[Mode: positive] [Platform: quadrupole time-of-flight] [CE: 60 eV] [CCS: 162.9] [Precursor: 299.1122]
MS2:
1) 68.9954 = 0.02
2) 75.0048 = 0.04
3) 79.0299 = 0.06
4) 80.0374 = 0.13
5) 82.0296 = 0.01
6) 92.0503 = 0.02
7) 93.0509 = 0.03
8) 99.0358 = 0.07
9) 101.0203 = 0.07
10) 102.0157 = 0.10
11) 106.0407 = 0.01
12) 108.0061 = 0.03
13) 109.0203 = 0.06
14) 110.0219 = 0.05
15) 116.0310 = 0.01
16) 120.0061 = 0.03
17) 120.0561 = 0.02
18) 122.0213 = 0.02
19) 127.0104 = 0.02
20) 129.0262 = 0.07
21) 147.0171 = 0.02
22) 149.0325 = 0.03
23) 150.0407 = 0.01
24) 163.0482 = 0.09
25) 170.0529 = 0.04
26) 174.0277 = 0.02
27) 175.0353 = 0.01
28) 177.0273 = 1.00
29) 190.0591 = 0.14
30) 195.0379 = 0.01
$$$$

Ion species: [M+H]+. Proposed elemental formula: C13H13F3N4O. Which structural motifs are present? amide; pyridine; pyrazole; trifluoromethyl. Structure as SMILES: Cc1cccc(N(C)C(=O)c2cc(C(F)(F)F)n(C)n2)n1. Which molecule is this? N,1-dimethyl-N-(6-methylpyridin-2-yl)-5-(trifluoromethyl)-1H-pyrazole-3-carboxamide.
